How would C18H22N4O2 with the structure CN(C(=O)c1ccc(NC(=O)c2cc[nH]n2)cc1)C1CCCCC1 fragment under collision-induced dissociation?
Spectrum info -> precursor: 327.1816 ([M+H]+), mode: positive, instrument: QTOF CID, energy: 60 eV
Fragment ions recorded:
strong (>30%): 95.025 120.045
medium (5-30%): 92.050 94.066 118.053 121.030
weak (<5%): 65.039 77.039 93.034 133.076 146.024 151.087 159.056
